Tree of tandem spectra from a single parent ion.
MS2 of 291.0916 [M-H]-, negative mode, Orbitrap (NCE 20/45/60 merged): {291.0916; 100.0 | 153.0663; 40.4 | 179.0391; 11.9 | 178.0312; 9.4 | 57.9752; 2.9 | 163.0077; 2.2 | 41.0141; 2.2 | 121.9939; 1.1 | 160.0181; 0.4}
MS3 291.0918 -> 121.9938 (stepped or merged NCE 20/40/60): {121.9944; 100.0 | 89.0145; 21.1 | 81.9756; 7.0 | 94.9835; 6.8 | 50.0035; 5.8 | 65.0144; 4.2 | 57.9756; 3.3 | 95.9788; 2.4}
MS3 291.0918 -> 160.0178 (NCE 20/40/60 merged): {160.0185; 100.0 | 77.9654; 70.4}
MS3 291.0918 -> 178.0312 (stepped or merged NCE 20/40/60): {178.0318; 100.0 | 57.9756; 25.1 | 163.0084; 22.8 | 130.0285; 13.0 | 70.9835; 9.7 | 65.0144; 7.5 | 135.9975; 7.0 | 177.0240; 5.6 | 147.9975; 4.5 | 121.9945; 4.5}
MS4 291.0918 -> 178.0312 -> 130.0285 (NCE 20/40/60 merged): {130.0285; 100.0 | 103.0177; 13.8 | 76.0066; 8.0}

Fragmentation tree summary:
C13H15N4O2S- -(C8H13N2O2)-> C5H2N2S-
Which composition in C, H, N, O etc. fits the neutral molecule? C13H16N4O2S. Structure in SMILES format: Cn1cc(-c2csc(NC(=O)C3CCOCC3)n2)cn1.
